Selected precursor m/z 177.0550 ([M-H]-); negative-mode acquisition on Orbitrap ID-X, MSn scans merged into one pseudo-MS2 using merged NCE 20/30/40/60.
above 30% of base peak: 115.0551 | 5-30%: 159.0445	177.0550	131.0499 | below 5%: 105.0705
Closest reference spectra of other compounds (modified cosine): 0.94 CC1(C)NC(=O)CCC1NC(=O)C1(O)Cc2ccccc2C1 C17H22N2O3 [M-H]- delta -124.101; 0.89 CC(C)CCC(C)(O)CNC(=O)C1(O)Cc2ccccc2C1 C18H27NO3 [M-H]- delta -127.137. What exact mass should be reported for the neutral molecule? 178.0630. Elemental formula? C10H10O3. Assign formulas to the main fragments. 159.0445 C10H7O2-; 131.0499 C9H7O-; 115.0551 C9H7-. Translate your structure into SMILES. O=C(O)C1(O)Cc2ccccc2C1.
